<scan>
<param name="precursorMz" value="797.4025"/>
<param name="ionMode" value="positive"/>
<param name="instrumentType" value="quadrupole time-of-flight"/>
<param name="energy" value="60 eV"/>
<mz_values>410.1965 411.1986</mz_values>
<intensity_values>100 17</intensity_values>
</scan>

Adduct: [2M+Na]+
Formula: C20H26FN5O2
